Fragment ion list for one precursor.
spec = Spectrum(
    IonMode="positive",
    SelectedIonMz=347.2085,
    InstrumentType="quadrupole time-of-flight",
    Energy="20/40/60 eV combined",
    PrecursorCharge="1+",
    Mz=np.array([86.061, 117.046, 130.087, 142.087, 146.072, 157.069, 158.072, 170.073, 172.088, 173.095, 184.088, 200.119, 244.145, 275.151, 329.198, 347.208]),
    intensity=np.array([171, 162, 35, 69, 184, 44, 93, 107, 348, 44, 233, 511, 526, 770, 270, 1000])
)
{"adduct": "[M+H]+", "formula": "C18H26N4O3", "groups": "amide; nitrile; pyridine; morpholine", "smiles": "Cc1ccc(N2CC(COCC(=O)N(C)C)OC(C)(C)C2)nc1C#N"}
